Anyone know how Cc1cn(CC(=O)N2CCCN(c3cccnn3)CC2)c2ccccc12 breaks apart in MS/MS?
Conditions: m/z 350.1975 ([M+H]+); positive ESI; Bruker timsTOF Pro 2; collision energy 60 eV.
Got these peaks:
|peak|m/z|Intensity|label|
|-----|-----|-----|-----|
|1|91.055|4||
|2|103.055|3||
|3|115.055|8|C9H7+|
|4|117.071|4||
|5|127.055|4|C10H7+|
|6|128.052|8|C9H6N+|
|7|143.074|18|C10H9N+|
|8|144.082|100|C10H10N+|
CCS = 172.8
